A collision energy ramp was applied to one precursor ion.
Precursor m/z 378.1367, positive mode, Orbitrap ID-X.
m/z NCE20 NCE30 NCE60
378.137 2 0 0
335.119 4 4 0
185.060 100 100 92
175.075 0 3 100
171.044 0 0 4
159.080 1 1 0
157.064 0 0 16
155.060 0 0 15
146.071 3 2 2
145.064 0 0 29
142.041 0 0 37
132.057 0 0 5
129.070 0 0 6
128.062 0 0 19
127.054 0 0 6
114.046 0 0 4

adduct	[M+H]+
fragments	185.060 C12H9O2+; 157.064 C11H9O+; 145.064 C10H9O+
formula	C20H16FN5O2
smiles	COc1ccc(C(=O)Nc2ccc(F)c(-n3nnnc3C)c2)c2ccccc12
